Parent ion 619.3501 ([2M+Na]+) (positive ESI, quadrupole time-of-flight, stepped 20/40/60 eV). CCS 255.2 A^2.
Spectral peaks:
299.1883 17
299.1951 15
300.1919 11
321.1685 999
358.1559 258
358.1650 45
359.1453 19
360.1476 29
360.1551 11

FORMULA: C17H22N4O
